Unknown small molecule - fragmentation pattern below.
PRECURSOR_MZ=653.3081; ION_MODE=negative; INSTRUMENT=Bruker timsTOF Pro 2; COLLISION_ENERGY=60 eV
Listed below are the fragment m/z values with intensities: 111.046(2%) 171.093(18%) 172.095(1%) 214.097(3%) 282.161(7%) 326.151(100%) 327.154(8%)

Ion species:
[2M-H]-
State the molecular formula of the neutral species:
C18H21N3O3
Which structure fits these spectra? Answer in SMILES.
Cc1cc(C)n(-c2ccc(C(=O)NC3CCC(C(=O)O)C3)cc2)n1
